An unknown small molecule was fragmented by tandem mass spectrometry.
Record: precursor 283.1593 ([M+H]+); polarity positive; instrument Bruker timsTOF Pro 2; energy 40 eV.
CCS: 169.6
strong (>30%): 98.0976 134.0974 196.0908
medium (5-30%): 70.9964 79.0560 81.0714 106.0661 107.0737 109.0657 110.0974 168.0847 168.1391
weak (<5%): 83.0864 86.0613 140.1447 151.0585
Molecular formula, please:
C13H22N4OS
Assigned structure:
C(CC)NC(=O)C1(NCc2csnn2)CCCCC1
